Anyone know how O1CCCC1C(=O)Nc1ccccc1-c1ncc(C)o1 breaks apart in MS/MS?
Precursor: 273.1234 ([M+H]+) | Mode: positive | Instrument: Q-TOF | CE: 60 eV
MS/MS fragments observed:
strong (>30%): 131.062 132.069 157.077
medium (5-30%): 129.046 71.050 130.066 104.050 142.054 106.066 92.050 105.058 116.050
